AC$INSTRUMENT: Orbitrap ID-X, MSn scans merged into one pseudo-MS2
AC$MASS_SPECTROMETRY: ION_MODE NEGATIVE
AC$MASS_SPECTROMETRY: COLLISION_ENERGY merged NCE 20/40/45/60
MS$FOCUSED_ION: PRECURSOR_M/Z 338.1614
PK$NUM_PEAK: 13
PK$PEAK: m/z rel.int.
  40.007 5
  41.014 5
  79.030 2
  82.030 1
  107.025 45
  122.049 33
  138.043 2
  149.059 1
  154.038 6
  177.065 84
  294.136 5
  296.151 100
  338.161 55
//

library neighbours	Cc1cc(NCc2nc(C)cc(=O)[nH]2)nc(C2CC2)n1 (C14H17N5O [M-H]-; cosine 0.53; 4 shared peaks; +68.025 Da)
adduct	[M-H]-
neutral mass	339.1695
formula	C18H21N5O2
neutral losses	C2H2O (ketene) to 296.151
smiles	CCc1ccc(CN(C(C)=O)c2nc3nc(C)c(C)c(=O)n3[nH]2)cc1
name	N-{5,6-DIMETHYL-7-OXO-4H,7H-[1,2,4]TRIAZOLO[1,5-A]PYRIMIDIN-2-YL}-N-[(4-ETHYLPHENYL)METHYL]ACETAMIDE
